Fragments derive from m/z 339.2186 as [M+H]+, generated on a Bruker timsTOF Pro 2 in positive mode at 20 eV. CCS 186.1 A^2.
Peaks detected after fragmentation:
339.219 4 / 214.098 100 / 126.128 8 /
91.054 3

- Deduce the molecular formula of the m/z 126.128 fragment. C8H16N+
- So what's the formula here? C20H26N4O
- Total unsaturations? 10
- Report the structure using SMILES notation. O=C(NCc1nccn1Cc1ccccc1)N(C1CCCC1)C1CC1
- Compound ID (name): 3-[(1-benzyl-1H-imidazol-2-yl)methyl]-1-cyclopentyl-1-cyclopropylurea
